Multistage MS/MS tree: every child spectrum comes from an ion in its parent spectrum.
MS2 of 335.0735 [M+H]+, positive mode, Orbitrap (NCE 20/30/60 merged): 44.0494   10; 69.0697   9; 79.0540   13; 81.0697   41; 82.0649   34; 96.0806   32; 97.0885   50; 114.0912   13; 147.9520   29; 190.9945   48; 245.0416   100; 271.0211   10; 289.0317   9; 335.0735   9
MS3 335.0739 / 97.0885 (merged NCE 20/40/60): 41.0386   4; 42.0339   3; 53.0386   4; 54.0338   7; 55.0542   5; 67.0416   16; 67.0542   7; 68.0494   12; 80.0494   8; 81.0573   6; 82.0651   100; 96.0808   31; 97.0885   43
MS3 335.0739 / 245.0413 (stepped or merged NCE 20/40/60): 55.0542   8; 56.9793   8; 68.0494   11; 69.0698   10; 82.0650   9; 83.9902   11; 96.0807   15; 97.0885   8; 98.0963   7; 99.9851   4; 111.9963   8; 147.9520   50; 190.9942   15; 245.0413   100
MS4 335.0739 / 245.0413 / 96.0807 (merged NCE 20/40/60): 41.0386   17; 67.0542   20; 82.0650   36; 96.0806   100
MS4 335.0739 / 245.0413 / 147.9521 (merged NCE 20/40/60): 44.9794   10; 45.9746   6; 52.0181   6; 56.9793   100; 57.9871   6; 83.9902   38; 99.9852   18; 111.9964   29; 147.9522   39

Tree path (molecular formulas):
C12H19N2O5S2+, minus C6H8NO5S2 gives C6H11N+
C12H19N2O5S2+, minus C3H6O3 gives C9H13N2O2S2+, minus C3H3NO2S2 gives C6H10N+
C12H19N2O5S2+, minus C3H6O3 gives C9H13N2O2S2+, minus C6H11N gives C3H2NO2S2+
{"formula": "C12H18N2O5S2", "smiles": "CCOCC1CCCN(S(=O)(=O)c2csnc2C(=O)O)C1", "name": "4-{[3-(ethoxymethyl)piperidin-1-yl]sulfonyl}-1,2-thiazole-3-carboxylic acid"}
